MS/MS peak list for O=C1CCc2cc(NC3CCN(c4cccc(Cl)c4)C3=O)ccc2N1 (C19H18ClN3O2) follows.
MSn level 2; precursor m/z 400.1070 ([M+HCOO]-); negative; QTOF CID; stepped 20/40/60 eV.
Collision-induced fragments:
m/z	Intensität	Zuordnung
160.065	13
161.074	27
194.037	9
313.087	9
354.104	100	C19H17ClN3O2-
CCS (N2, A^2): 202.6
